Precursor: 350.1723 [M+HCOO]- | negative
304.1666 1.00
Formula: C16H23N3O3
Precursor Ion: C17H24N3O5-
Fragments: 304.1666 C16H22N3O3-
Smiles: CC(C)(C)OC(=O)N1CCC(C(=O)Nc2ccccc2N)C1
Instrument: Orbitrap ID-X
Collision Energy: NCE 15
